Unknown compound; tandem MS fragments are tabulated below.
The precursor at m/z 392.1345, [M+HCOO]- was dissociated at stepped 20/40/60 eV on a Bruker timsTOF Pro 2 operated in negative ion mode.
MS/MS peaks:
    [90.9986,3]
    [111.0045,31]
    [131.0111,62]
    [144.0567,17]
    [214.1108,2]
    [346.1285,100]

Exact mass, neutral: 347.1358
Determine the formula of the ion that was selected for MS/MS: C18H17F3N5O2-
Can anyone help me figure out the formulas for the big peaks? 346.1285 C17H15F3N5-; 144.0567 C8H6N3-; 131.0111 C6H2F3-; 111.0045 C6HF2-; 90.9986 C6F-
Annotate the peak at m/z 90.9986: C6F-
Which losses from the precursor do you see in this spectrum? CH2O2 (formic acid from the adduct) to 346.1285
Formula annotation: C17H16F3N5
RDBE: 11
Structural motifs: aniline nitrogen; benzene ring; aryl fluoride
Library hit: N,N-dimethyl-1-(3-{[(3,4,5-trifluorophenyl)methyl]amino}phenyl)-1H-1,2,4-triazol-3-amine
What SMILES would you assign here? CN(C)c1ncn(-c2cccc(NCc3cc(F)c(F)c(F)c3)c2)n1
